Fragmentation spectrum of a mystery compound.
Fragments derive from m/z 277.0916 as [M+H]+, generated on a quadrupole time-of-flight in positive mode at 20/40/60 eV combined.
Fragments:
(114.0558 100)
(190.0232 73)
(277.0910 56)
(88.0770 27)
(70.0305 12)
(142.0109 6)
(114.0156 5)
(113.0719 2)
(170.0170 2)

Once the [M+H]+ adduct is accounted for, M = 277.0916 - 1.0073 = 276.0843 Da.
Formula: C10H11F3N4O2, +3.3 ppm, RDBE 6 (one of 32 candidates at 10 ppm).
Major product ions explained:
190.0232 C6H3F3N3O+, loss of morpholine (C4H9NO)
114.0558 C5H8NO2+, loss of C5H4F3N3
88.0770 C4H10NO+, loss of C6H2F3N3O
70.0305 C3H4NO+, loss of C7H8F3N3O
Proposed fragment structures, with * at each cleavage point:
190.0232 *C(=O)Nc1ccc(C(F)(F)F)nn1
114.0558 *C(=O)N1CCOCC1
88.0770 *N1CCOCC1
Annotation: O=C(Nc1ccc(C(F)(F)F)nn1)N1CCOCC1, C10H11F3N4O2
